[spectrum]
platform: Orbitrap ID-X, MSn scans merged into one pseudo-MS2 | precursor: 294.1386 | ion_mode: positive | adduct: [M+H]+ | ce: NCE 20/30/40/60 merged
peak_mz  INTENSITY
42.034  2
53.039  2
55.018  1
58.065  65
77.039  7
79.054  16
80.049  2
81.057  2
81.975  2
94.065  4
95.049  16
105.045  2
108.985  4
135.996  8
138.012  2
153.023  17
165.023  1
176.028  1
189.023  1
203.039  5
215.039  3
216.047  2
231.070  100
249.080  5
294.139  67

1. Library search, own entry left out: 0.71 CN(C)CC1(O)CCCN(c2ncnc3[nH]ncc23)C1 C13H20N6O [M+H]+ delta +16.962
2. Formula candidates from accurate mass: C7H18F3N5O4 (+0.8 ppm), C13H19N5OS (+1.0 ppm), C11H21FN3O3P (+3.0 ppm), C10H17F2N5O3 (+4.7 ppm); 11 CHNOPSFCl formulas within 5 ppm
3. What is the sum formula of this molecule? C13H19N5OS
4. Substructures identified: alcohol; tertiary amine; piperidine; thiazole; pyrimidine
5. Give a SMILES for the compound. CN(C)CC1(O)CCCN(c2ncnc3scnc23)C1
